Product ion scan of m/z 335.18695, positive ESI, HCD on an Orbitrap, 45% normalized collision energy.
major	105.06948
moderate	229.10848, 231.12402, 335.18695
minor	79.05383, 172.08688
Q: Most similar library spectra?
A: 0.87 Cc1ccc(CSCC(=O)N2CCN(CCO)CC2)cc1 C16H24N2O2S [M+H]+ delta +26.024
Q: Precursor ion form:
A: [M+H]+
Q: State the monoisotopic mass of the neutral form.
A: 334.1794
Q: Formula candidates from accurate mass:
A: C20H22N4O (+0.9 ppm), C10H20F2N10O (+2.1 ppm), C20H30S2 (+2.3 ppm), C9H25ClF2N8O (-3.3 ppm); 17 CHNOPSFCl formulas within 5 ppm
Q: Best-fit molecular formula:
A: C20H22N4O
Q: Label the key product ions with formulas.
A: 231.12402 C12H15N4O+, 229.10848 C12H13N4O+, 105.06948 C8H9+
Q: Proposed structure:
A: Cc1ccc(CNc2nnc(N3CCOCC3)c3ccccc23)cc1
Q: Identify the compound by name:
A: N-[(4-METHYLPHENYL)METHYL]-4-(MORPHOLIN-4-YL)PHTHALAZIN-1-AMINE
